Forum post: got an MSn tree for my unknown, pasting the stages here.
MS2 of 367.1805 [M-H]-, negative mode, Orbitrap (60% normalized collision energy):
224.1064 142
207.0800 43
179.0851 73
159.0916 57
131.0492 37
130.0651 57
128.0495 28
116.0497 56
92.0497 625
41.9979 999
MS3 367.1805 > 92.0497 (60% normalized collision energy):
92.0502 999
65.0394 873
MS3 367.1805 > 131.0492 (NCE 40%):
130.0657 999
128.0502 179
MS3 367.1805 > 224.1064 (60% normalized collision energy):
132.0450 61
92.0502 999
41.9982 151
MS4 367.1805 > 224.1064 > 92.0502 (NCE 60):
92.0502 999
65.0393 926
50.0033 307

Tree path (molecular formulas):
C25H23N2O- -(C10H9N)-> C15H14NO-
FORMULA: C25H24N2O
CLASS: Benzene and substituted derivatives / Diphenylmethanes
SMILES: O=C(CC(c1ccccc1)c1ccccc1)NCCc1c[nH]c2ccccc12
